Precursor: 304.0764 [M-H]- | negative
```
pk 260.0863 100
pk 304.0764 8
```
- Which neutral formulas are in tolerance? C14H12F5NO (-0.7 ppm), C14H15N3O3S (+0.9 ppm), C9H16ClN7OS (+3.7 ppm), C11H22ClF2NS2 (-4.4 ppm); 28 CHNOPSFCl formulas within 5 ppm
- State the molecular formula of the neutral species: C14H15N3O3S
- Ion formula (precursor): C14H14N3O3S-
- Assign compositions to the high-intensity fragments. 260.0863 C13H14N3OS-
- Substructures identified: carboxylic acid; amide; thiophene; pyrazole
- What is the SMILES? C(=O)(O)c1csc(NC(=O)c2ccn(C3CCCC3)n2)c1
- Instrument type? Orbitrap ID-X
- Which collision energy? NCE 20%
